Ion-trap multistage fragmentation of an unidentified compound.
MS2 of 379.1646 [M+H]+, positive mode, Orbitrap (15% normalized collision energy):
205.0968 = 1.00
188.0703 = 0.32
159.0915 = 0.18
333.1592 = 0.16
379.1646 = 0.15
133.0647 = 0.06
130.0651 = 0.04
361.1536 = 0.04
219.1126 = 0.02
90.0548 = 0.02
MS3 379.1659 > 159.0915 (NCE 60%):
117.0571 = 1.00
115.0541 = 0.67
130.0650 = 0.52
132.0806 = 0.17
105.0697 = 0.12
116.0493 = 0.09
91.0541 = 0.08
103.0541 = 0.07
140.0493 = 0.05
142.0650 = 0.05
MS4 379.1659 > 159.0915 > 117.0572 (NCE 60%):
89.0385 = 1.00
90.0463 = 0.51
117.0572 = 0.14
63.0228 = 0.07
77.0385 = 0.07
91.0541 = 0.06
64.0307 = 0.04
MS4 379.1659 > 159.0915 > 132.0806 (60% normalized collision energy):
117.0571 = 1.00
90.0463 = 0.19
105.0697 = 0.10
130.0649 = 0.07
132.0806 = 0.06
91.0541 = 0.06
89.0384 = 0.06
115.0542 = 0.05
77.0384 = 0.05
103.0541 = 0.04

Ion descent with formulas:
C22H23N2O4+ -(C12H12O4)-> C10H11N2+ -(C2H4N)-> C8H7N+
C22H23N2O4+ -(C12H12O4)-> C10H11N2+ -(CHN)-> C9H10N+
formula	C22H22N2O4
smiles	O=C(CCc1ccc2c(c1)CCO2)NC(Cc1c[nH]c2ccccc12)C(=O)O
